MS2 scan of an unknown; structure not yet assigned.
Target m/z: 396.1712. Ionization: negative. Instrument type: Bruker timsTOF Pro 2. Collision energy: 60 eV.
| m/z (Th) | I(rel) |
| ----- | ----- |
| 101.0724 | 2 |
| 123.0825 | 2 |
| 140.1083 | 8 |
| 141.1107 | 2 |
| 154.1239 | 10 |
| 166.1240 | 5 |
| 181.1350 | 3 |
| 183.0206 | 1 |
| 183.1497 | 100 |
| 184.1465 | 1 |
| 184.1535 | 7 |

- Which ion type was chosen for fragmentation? [M+HCOO]-
- Monoisotopic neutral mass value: 351.1714
- Assign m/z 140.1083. C8H14NO-
- Best-fit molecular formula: C18H26ClN3O2
- Which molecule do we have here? N-[2-({[(4-chlorophenyl)methyl]carbamoyl}amino)ethyl]-2-cyclohexylacetamide
- Putative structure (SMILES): O=C(CC1CCCCC1)NCCNC(=O)NCc1ccc(Cl)cc1
